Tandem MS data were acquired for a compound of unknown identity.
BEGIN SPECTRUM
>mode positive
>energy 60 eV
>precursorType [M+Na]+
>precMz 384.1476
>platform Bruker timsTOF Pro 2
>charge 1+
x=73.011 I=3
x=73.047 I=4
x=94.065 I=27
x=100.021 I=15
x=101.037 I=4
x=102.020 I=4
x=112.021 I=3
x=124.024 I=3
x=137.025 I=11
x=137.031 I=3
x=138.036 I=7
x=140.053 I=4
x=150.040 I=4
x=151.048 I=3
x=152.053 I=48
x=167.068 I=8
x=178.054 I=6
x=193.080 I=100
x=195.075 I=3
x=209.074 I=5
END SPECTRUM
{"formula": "C17H23N5O2S", "name": "N-{1-[1-(3-cyclopropyl-1,2,4-oxadiazol-5-yl)ethyl]-3-(4-methyl-1,3-thiazol-2-yl)pyrrolidin-3-yl}acetamide", "smiles": "CC(=O)NC1(c2nc(C)cs2)CCN(C(C)c2nc(C3CC3)no2)C1"}
